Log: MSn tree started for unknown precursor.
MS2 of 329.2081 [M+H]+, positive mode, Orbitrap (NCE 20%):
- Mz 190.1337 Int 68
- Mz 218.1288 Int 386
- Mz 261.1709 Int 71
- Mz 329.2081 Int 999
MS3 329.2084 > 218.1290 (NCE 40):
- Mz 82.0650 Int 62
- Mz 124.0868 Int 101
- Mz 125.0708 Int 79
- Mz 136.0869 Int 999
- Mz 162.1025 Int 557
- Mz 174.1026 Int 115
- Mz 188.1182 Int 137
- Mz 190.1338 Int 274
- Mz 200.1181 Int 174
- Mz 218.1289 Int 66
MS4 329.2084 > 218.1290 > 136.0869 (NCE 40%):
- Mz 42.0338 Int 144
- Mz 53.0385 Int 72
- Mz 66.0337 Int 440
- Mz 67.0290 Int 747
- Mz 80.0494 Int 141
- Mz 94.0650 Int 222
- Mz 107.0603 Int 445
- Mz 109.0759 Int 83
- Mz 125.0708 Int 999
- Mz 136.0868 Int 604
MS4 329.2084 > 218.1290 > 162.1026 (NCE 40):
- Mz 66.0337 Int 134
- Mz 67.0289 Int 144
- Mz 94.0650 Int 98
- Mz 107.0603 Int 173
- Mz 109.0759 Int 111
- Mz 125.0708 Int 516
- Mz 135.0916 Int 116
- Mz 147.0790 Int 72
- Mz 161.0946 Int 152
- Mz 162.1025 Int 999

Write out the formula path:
C17H25N6O+ -(C5H9N3)-> C12H16N3O+ -(C5H6O)-> C7H10N3+
C17H25N6O+ -(C5H9N3)-> C12H16N3O+ -(C3H4O)-> C9H12N3+
Elemental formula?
C17H24N6O
Can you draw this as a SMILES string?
Cc1cc(C)nc(N2CCC(C(=O)NCCn3cccn3)CC2)n1
Annotated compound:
1-(4,6-dimethyl-2-pyrimidinyl)-N-[2-(1H-pyrazol-1-yl)ethyl]-4-piperidinecarboxamide
